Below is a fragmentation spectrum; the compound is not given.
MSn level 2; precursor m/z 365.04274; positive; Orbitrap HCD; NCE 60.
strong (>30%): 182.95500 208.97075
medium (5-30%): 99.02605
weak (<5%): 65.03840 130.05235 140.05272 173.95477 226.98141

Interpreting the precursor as [M+H]+ gives M = 365.04274 - 1.0073, i.e. 364.0355 Da.
The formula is C15H17BrN4S (-0.7 ppm, RDBE 9).
Which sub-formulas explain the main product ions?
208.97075 C8H6BrN2+, loss of C7H12N2S
140.05272 C7H10NS+, loss of C8H8BrN3
Annotation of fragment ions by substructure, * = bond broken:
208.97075 *Cc1cn2ccc(Br)cc2n1
140.05272 *CCc1sc(C)nc1C
Spectrum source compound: Cc1nc(C)c(CCNCc2cn3ccc(Br)cc3n2)s1, C15H17BrN4S.
